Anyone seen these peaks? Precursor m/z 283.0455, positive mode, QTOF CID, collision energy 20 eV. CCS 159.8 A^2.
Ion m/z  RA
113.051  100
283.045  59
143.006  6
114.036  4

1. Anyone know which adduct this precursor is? [M+H]+
2. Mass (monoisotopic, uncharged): 282.0371
3. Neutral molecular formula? C13H9ClF2N2O
4. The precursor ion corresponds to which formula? C13H10ClF2N2O+
5. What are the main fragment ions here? 143.006 C7H5ClF+, 113.051 C5H6FN2+
6. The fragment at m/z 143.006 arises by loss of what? C6H5FN2O
7. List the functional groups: amide; benzene ring; pyridine; aryl fluoride; aryl chloride
8. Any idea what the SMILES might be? O=C(Cc1c(F)cccc1Cl)Nc1ccncc1F
9. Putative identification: 2-(2-chloro-6-fluorophenyl)-N-(3-fluoropyridin-4-yl)acetamide
